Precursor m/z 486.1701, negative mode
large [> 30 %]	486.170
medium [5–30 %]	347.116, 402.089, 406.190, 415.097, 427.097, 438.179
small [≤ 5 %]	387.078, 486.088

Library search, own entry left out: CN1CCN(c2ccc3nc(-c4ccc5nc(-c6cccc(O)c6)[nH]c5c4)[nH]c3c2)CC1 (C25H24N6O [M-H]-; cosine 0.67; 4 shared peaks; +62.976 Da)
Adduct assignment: [M-H]-
Candidate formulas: C20H25F4N7OS (-0.8 ppm), C14H28Cl2F5N9 (+1.8 ppm), C16H28ClF6N5O3 (-2.3 ppm), C25H25N7O2S (-3.4 ppm), C13H32ClF2N7O6S (-3.6 ppm); 144 CHNOPSFCl formulas within 5 ppm
Give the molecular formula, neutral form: C25H25N7O2S
Can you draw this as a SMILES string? CN1CCN(c2ccc3nc(-c4ccc5nc(-c6ccc(S(N)(=O)=O)cc6)[nH]c5c4)[nH]c3c2)CC1
Compound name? 4-(5-(4-Methylpiperazin-1-yl)-1H,1'H-[2,5'-bibenzo[d]imidazol]-2'-yl)benzenesulfonamide
Instrument: Orbitrap ID-X, MSn scans merged into one pseudo-MS2
Energy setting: stepped or merged NCE 20/40/60
